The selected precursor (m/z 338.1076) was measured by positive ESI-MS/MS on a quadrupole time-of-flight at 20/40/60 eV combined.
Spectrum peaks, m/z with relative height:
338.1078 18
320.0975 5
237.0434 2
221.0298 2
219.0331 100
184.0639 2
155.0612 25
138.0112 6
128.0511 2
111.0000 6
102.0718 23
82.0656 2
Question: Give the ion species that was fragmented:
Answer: [M+H]+
Question: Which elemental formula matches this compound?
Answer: C16H17ClFN3O2
Question: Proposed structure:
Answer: Cc1cn(-c2ccccc2Cl)nc1C(=O)N1CC(F)CC1CO
